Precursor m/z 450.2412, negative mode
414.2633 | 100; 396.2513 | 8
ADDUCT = [M+Cl]-
CANDIDATE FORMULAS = C25H37NO4 (-1.1 ppm), C19H38N5O3P (+1.4 ppm), C17H39ClFN5O3 (-1.8 ppm), C26H38FNS (+2.2 ppm), C26H33N5 (-4.3 ppm); 18 CHNOPSFCl formulas within 5 ppm
FORMULA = C25H37NO4
NEUTRAL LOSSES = ClH (hydrogen chloride) to 414.2633
SMILES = c1ccccc1CCCCOCCCCCCNCC(O)c1ccc(O)c(CO)c1
NAME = salmeterol
INSTRUMENT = Orbitrap ID-X
COLLISION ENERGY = NCE 20
